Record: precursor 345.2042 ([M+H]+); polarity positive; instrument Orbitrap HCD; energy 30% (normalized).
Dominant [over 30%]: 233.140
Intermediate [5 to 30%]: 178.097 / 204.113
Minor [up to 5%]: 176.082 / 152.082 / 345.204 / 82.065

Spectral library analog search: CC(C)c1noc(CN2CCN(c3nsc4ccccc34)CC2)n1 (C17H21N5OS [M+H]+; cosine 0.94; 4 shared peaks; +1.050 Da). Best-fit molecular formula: C17H24N6O2. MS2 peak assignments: 233.140 C12H17N4O+; 204.113 C11H14N3O+; 178.097 C9H12N3O+; 176.082 C9H10N3O+; 152.082 C7H10N3O+. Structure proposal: CC(C)c1noc(CN2CCN(c3nc(C4CC4)cc(=O)[nH]3)CC2)n1.
